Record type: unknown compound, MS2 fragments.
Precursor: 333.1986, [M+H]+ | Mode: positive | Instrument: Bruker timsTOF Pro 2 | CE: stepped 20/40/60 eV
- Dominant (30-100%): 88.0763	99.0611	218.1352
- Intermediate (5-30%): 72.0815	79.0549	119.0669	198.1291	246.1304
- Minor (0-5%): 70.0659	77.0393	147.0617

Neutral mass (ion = [M+H]+): 333.1986 - 1.0073 = 332.1913 Da.
Searched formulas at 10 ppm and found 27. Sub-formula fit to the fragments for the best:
C16H26F2N2O3 +0.5 ppm, 100%
C12H25FN8S +1.9 ppm, 94%
C19H25FN2O2 +4.0 ppm, 96%
C12H22F2N8O +8.6 ppm, 100%
Explained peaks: C16H26F2N2O3 ties C12H22F2N8O. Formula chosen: C16H26F2N2O3 (+0.5 ppm, RDBE 4).
Fragment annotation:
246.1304 C12H18F2NO2+, loss of morpholine (C4H9NO)
218.1352 C11H18F2NO+, loss of C5H9NO2
198.1291 C11H17FNO+, loss of C5H10FNO2
147.0617 C7H9F2O+, loss of C9H18N2O2
119.0669 C6H9F2+, loss of C10H18N2O3
99.0611 C6H8F+, loss of C10H19FN2O3
88.0763 C4H10NO+, loss of C12H17F2NO2
72.0815 C4H10N+, loss of C12H17F2NO3; valine immonium
70.0659 C4H8N+, loss of C12H19F2NO3
Fragment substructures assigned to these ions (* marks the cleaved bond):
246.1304 *C(=O)C(NC(=O)C1CCC(F)(F)CC1)C(C)C
218.1352 *C(NC(=O)C1CCC(F)(F)CC1)C(C)C
147.0617 *C(=O)C1CCC(F)(F)CC1
119.0669 *C1CCC(F)(F)CC1
We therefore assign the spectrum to C1COCCN1C(=O)C(NC(=O)C1CCC(F)(F)CC1)C(C)C, a compound of formula C16H26F2N2O3.
